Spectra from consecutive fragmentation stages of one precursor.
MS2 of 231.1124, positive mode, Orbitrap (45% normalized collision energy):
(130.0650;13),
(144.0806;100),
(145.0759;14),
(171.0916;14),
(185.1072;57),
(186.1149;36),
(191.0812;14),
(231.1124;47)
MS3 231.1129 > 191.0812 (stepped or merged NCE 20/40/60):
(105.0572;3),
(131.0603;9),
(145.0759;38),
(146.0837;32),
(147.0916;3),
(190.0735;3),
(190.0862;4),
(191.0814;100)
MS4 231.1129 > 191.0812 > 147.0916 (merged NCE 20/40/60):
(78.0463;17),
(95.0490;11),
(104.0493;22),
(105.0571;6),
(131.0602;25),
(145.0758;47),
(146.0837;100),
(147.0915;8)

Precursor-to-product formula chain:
C13H15N2O2+ -(C3H4)-> C10H11N2O2+ -(CO2)-> C9H11N2+
adduct	[M+H]+
formula	C13H14N2O2
smiles	Cc1cc(C)n(-c2ccc(CC(=O)O)cc2)n1
